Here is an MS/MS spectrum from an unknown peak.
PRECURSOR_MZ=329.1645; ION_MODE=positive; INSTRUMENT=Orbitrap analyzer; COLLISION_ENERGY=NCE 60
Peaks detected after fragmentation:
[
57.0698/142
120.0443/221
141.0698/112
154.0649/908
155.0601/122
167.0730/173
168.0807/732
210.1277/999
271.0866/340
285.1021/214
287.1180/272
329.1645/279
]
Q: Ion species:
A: [M+H]+
Q: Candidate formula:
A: C22H20N2O
Q: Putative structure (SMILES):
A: CC(C)Cc1nc2ccccc2c(=O)n1-c1cccc2ccccc12
Q: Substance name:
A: 2-isobutyl-3-(1-naphthyl)quinazolin-4(3H)-one
